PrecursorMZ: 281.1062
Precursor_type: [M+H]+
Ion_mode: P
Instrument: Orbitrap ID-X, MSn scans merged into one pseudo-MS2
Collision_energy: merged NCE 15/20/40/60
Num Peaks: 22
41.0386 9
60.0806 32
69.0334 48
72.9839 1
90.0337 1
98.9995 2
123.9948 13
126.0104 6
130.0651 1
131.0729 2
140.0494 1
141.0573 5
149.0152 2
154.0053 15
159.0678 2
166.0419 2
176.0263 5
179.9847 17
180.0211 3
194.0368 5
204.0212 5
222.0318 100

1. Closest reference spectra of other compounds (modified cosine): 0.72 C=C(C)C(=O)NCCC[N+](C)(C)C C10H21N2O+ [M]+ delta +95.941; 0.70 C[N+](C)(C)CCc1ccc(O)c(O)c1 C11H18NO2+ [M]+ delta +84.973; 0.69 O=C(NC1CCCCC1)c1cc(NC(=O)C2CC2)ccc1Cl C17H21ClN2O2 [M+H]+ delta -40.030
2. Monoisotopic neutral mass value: 280.0979
3. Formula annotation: C14H17ClN2O2
4. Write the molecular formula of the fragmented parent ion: C14H18ClN2O2+
5. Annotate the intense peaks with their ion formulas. 222.0318 C11H9ClNO2+; 179.9847 C8H3ClNO2+; 154.0053 C7H5ClNO+; 126.0104 C6H5ClN+; 123.9948 C6H3ClN+; 69.0334 C4H5O+; 60.0806 C3H10N+; 41.0386 C3H5+
6. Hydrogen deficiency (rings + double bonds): 7
7. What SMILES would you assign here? CC(C)NC(=O)c1ccc(Cl)cc1NC(=O)C1CC1
